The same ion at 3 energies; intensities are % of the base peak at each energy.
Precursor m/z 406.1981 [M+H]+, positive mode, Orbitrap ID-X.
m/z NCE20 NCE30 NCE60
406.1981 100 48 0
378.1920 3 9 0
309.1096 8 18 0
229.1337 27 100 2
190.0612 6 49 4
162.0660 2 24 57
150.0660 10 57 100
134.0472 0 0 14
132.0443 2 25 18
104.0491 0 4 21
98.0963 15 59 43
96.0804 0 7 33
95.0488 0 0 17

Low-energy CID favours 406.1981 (C21H24N7O2+), whereas high-energy CID favours 150.0660 (C7H8N3O+).
{"fragments": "162.0660 C8H8N3O+, 150.0660 C7H8N3O+, 104.0491 C7H6N+, 98.0963 C6H12N+, 96.0804 C6H10N+, 95.0488 C6H7O+", "formula": "C21H23N7O2", "smiles": "Cc1cn2nc(OCC3CCN(C(=O)Cn4nnc5ccccc54)CC3)ccc2n1"}
